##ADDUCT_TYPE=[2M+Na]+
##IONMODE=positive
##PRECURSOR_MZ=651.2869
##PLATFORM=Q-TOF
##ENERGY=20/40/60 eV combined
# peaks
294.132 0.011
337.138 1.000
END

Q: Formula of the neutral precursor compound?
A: C15H18N6O2
Q: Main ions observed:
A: 337.138 C15H18N6NaO2+
Q: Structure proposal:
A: CCCCc1cc(NC(=O)Cn2nc3ccccn3c2=O)[nH]n1
